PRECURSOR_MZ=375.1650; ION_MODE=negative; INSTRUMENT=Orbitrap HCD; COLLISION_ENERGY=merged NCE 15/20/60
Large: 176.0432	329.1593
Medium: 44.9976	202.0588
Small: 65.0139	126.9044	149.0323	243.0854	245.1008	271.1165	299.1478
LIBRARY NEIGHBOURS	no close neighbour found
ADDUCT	[M+HCOO]-
NEUTRAL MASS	330.1667
CANDIDATE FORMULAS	C15H21F3N4O (+0.2 ppm), C11H27ClN4O5 (-0.6 ppm), C15H29F3S2 (+1.6 ppm), C14H25F3O5 (+4.2 ppm); 24 CHNOPSFCl formulas within 5 ppm
FORMULA	C15H21F3N4O
FRAGMENTS	329.1593 C15H20F3N4O-; 299.1478 C14H18F3N4-; 245.1008 C10H12F3N4-; 202.0588 C8H7F3N3-; 176.0432 C6H5F3N3-
SMILES	n1c(C(F)(F)F)cc(NC2CCN(C3CCOCC3)C2)nc1C
